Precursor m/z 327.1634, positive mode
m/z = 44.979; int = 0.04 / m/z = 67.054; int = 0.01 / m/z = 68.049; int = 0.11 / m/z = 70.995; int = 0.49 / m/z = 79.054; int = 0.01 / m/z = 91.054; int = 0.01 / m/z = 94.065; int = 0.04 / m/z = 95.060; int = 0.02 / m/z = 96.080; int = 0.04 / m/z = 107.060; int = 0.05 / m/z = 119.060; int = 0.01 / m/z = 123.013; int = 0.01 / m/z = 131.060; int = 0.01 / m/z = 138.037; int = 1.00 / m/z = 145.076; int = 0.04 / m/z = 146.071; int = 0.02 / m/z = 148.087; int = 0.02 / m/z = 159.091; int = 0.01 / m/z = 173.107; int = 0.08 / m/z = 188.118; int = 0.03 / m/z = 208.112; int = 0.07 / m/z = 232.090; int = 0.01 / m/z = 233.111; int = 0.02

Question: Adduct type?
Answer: [M+H]+
Question: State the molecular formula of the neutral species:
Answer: C18H22N4S
Question: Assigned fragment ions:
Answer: 173.107 C11H13N2+; 138.037 C7H8NS+; 107.060 C6H7N2+; 96.080 C6H10N+; 68.049 C4H6N+
Question: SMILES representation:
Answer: c1ccc(N2CC3CCN(Cc4csc(C5CC5)n4)C3C2)nc1
Question: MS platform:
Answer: Orbitrap ID-X
Question: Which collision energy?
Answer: 60% (normalized)
